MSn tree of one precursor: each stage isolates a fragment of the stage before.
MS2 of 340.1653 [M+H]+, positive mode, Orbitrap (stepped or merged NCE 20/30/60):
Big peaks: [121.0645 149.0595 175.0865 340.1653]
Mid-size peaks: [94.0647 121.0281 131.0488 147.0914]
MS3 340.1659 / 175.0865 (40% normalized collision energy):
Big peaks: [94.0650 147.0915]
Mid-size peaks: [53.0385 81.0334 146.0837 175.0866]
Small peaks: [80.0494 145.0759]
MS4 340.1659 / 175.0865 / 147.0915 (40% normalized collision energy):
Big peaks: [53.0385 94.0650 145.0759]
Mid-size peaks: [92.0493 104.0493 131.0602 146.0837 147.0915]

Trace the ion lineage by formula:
C19H22N3O3+, minus C9H11NO2 gives C10H11N2O+, minus CO gives C9H11N2+
- Anyone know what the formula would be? C19H21N3O3
- Proposed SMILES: CCOc1ccccc1C(=O)NCCc1nc(-c2ccco2)cn1C
